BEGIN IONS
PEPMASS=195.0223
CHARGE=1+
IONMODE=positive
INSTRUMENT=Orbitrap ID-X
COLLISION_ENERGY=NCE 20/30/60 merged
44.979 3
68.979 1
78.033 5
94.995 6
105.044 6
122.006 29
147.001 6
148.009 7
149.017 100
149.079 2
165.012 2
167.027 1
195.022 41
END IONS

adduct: [M+H]+
precursor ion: C8H7N2O2S+
fragments: 149.017 C7H5N2S+; 148.009 C7H4N2S+; 147.001 C7H3N2S+
formula: C8H6N2O2S
rdbe: 7
groups: carboxylic acid; thiophene; pyrimidine
smiles: OC(=O)c1ncnc2c(C)csc12
